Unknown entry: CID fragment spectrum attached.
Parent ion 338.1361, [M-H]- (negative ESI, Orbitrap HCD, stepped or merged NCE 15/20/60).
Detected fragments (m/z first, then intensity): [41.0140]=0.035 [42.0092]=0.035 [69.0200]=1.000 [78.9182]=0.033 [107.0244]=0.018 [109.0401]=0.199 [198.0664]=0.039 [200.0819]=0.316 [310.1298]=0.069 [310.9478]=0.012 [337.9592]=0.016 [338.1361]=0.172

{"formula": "C16H17N7O2", "smiles": "Cn1ccnc1C(=O)c1cccc(NC(=O)CCCn2cnnn2)c1"}
